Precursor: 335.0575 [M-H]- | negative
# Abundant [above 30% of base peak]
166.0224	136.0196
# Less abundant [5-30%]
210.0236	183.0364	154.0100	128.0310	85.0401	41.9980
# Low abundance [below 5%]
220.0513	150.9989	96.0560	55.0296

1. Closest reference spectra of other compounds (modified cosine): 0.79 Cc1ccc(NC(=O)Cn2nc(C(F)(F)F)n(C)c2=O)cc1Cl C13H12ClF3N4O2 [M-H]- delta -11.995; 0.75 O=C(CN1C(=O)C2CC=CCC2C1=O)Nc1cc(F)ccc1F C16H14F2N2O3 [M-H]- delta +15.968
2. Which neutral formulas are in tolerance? C12H9F5N4O2 (+0.6 ppm), C10H19Cl2FN2O5 (-2.2 ppm), C11H14ClFN4O5 (+3.3 ppm), C19H12O6 (+4.1 ppm), C13H5FN10O (+4.7 ppm); 57 CHNOPSFCl formulas within 5 ppm
3. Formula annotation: C12H9F5N4O2
4. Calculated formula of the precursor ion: C12H8F5N4O2-
5. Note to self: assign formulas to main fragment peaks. 41.9980 CNO-
6. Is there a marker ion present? 41.9980 = cyanate
7. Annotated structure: FC(F)(F)c1nn(CC(=O)Nc2cc(F)ccc2F)c(=O)n1C
8. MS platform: Orbitrap ID-X
9. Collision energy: 45% (normalized)
